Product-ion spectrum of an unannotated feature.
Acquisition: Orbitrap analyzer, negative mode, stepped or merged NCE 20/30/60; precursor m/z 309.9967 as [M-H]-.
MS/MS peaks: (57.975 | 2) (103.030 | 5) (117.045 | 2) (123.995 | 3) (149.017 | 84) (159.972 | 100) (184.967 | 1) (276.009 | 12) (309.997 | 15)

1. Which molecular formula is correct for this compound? C13H11Cl2N3S
2. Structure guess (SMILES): SC(=NCc1cccnc1)Nc1ccc(Cl)c(Cl)c1
